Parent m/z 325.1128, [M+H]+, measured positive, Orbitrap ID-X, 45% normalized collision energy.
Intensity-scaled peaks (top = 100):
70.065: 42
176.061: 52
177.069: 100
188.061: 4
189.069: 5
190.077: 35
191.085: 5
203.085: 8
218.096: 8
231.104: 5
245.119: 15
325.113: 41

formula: C14H17FN4O2S
name: N-[1-(6-fluoroquinazolin-4-yl)pyrrolidin-3-yl]-N-methylmethanesulfonamide
smiles: CN(C1CCN(c2ncnc3ccc(F)cc23)C1)S(C)(=O)=O
